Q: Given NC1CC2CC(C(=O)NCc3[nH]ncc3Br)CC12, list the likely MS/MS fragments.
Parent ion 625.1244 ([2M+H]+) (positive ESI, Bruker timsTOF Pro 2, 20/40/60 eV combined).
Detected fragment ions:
# big peaks (> 30 %)
175.982 [C4H7BrN3+] 296.038 [C12H15BrN3O+]
# mid-size peaks (5–30 %)
93.072 [C7H9+] 110.098 [C7H12N+]
